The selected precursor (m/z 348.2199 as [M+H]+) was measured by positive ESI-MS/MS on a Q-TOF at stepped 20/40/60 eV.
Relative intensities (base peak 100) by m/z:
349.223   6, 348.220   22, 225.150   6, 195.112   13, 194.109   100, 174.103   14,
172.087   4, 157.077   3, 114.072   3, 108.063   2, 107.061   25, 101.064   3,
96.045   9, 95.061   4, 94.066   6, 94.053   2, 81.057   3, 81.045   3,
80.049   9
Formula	C18H26FN5O
Groups	tertiary amine, pyrrolidine, pyrimidine
Smiles	CCc1noc(C)c1CN(C)CC1CC(F)CN1Cc1ncccn1
